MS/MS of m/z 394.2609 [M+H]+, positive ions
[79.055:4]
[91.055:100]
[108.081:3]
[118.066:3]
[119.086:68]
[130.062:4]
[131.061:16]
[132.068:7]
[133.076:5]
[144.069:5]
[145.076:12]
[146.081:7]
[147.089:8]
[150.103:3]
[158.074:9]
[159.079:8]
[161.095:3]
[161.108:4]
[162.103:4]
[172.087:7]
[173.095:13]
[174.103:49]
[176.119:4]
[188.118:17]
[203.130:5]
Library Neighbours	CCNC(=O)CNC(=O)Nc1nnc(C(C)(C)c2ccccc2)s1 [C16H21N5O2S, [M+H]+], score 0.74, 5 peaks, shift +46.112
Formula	C23H31N5O
Fragments	174.103 C10H12N3+; 119.086 C9H11+; 91.055 C7H7+
Smiles	CN1CC(c2ccnc(N(C)C)n2)C2(C1)CN(C(=O)C(C)(C)c1ccccc1)C2
Instrument	Bruker timsTOF Pro 2
Collision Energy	60 eV
Ccs	199.8
